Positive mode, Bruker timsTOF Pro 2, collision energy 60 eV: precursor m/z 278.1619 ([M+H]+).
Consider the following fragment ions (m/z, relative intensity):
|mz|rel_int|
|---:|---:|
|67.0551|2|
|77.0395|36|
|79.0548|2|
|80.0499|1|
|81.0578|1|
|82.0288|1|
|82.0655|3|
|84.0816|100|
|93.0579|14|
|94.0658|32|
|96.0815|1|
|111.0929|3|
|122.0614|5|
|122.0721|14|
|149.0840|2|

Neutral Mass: 277.1539
Fragments: 122.0721 C6H8N3+; 94.0658 C6H8N+; 93.0579 C6H7N+; 84.0816 C5H10N+; 77.0395 C6H5+
Formula: C13H19N5O2
Smiles: C1(NC(=O)C2CCc3[nH]nnc3C2)CCCCNC1=O
